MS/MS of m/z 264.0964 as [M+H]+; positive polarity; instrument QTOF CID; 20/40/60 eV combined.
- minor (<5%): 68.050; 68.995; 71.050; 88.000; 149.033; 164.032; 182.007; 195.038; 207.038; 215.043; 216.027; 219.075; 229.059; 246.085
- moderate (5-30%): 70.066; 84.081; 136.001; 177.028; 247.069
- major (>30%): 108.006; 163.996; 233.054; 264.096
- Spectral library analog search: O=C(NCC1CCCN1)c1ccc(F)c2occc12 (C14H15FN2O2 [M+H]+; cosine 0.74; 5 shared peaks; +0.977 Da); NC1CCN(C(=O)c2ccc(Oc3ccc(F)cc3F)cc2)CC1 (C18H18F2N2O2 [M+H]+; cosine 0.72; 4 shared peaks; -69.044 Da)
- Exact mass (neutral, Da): 263.0882
- Elemental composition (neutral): C10H12F3N3O2
- Annotated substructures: amide, primary amine, trifluoromethyl
- Identify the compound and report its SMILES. CN(C(=O)c1coc(C(F)(F)F)n1)C1CC(N)C1
